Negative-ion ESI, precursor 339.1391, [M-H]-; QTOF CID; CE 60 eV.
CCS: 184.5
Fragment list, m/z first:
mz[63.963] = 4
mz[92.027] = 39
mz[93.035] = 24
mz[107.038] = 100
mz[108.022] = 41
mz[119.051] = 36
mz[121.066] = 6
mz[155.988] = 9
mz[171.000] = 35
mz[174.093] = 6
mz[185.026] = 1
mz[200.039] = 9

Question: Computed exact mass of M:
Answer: 340.1457
Question: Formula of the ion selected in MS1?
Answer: C16H23N2O4S-
Question: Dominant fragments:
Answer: 200.039 C8H10NO3S-, 119.051 C8H7O-, 107.038 C6H5NO-, 93.035 C6H5O-, 92.027 C6H4O-
Question: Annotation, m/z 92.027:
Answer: C6H4O-
Question: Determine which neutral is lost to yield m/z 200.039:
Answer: C8H13NO
Question: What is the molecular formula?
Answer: C16H24N2O4S
Question: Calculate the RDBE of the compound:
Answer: 6
Question: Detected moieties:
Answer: amide; sulfonamide; benzene ring
Question: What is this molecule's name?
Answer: 1-(4-ethoxybenzenesulfonamido)-N-ethylcyclopentane-1-carboxamide
Question: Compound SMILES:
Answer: CCNC(=O)C1(NS(=O)(=O)c2ccc(OCC)cc2)CCCC1
